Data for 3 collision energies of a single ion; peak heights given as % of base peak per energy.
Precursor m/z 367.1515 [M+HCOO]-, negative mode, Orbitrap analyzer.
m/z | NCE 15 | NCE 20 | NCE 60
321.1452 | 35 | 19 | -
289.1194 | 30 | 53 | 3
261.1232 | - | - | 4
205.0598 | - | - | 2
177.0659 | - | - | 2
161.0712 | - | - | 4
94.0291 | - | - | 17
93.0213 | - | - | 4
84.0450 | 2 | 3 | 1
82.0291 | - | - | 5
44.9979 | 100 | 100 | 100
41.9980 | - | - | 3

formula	C16H22N2O5
smiles	COC(=O)CCCNC(=O)c1ccnc(OC2CCOCC2)c1
